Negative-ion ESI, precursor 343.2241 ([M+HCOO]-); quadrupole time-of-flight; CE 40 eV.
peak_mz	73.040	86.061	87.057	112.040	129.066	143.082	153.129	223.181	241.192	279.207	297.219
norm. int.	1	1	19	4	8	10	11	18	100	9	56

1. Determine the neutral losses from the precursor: CH2O2 (formic acid from the adduct) to 297.219
2. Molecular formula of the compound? C16H30N2O3
3. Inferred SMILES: CCC(=O)NCC(=O)NCC1(O)CCC(C(C)(C)C)CC1
4. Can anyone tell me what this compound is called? N-({[(4-tert-butyl-1-hydroxycyclohexyl)methyl]carbamoyl}methyl)propanamide
